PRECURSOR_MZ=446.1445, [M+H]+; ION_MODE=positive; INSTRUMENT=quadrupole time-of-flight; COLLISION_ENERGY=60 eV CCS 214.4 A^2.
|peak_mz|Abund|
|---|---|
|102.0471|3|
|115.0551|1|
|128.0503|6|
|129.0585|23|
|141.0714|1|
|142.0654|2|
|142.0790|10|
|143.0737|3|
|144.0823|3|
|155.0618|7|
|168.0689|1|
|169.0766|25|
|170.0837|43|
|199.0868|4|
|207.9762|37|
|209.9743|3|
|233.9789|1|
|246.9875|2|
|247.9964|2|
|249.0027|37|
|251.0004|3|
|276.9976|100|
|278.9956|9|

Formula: C22H28BrN3O2
Connectivity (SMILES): c1(C(=O)N2CCC(OC3CCCC3)CC2)ccc(-n2nc(C)c(Br)c2C)cc1
Which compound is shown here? 1-[4-(4-bromo-3,5-dimethyl-1H-pyrazol-1-yl)benzoyl]-4-(cyclopentyloxy)piperidine
